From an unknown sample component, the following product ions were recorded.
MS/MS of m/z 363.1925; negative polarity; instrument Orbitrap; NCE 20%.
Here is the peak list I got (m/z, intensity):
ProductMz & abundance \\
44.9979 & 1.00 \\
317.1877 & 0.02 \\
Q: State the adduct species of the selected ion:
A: [M+HCOO]-
Q: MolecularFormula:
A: C18H26N2O3
Q: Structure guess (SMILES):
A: O=C(Nc1ccc(OCC2CCCO2)cc1)NC1CCCCC1
Q: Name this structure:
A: N-cyclohexyl-N'-[4-(tetrahydro-2-furanylmethoxy)phenyl]urea
